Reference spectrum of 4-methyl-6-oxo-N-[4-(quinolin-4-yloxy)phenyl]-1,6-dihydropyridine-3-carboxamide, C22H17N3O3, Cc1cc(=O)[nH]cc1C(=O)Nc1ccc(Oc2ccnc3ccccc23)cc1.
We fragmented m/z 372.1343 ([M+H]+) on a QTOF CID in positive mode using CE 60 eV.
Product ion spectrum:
   Ion m/z         RA        ion
  129.0580       1000     C9H7N+
  146.0607        353    C9H8NO+
  263.0818        333 C16H11N2O2+
  237.1026        219 C15H13N2O+
  136.0397        131   C7H6NO2+
  235.0872         78 C15H11N2O+
  102.0466         70
CCS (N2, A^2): 201.4
